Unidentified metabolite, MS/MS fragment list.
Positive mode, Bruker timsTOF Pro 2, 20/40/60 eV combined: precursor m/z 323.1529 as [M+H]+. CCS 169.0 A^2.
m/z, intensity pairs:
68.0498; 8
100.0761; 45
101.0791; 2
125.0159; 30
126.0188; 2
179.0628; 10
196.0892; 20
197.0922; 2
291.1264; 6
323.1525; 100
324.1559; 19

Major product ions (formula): 196.0892 C11H15ClN+, 125.0159 C7H6Cl+, 100.0761 C5H10NO+
Interpret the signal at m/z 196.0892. C11H15ClN+
Key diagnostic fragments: 125.0159 = chlorobenzyl
Composition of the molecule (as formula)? C17H23ClN2O2
Count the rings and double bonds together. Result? 7
Q: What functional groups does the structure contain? amide, methoxy, secondary amine, benzene ring, pyrrolidine, aryl chloride
Candidate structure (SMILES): COC1CNC(C(=O)NCC2(c3ccccc3Cl)CCC2)C1
